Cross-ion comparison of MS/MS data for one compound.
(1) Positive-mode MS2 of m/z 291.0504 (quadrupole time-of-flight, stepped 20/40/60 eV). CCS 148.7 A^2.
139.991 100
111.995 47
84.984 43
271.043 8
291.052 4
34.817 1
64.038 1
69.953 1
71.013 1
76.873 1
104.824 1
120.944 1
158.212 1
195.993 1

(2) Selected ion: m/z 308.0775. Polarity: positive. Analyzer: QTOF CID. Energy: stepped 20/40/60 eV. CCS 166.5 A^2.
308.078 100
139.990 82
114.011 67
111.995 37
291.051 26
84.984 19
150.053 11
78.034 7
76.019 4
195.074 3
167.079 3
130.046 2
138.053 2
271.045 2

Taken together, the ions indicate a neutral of 307.0697 from 291.0504 as [M+H-NH3]+, 307.0702 from 308.0775 as [M+H]+.
formula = C12H13ClF3N3O
fragments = from the [M+H]+ precursor, 291.051 C12H11ClF3N2O+; 150.053 C6H7F3N+; 139.990 C6H3ClNO+; 114.011 C5H5ClN+; 111.995 C5H3ClN+
smiles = NC1CCC(C(F)(F)F)N(C(=O)c2ccncc2Cl)C1
